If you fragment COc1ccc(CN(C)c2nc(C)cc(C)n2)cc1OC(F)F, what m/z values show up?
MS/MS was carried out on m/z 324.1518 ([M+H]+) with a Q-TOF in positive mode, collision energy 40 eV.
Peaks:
strong (>30%): 137.060 187.057
medium (5-30%): 125.040 150.103
weak (<5%): 139.056
